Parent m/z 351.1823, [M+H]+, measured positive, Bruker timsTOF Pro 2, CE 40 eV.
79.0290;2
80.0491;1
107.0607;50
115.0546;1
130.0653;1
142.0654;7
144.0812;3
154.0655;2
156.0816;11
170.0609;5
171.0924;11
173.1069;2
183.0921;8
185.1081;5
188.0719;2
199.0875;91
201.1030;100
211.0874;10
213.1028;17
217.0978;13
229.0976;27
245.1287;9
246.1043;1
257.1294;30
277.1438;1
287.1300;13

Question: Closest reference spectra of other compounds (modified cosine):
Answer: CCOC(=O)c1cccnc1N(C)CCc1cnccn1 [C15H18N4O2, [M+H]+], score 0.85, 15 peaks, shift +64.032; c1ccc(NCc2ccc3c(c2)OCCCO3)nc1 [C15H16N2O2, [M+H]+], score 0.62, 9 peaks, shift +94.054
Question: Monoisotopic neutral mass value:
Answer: 350.1743
Question: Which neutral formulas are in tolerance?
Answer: C20H22N4O2 (+2.1 ppm), C16H28ClFN2O3 (-6.4 ppm), C9H24F2N6O6 (+7.1 ppm); 47 CHNOPSFCl formulas within 10 ppm
Question: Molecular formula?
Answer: C20H22N4O2
Question: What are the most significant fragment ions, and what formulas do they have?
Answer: 287.1300 C18H15N4+; 257.1294 C15H17N2O2+; 229.0976 C13H13N2O2+; 217.0978 C12H13N2O2+; 213.1028 C13H13N2O+; 201.1030 C12H13N2O+; 199.0875 C12H11N2O+; 107.0607 C6H7N2+
Question: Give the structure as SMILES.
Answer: CCOC(=O)c1c(N(C)CCc2cnccn2)nc2ccccc2c1C
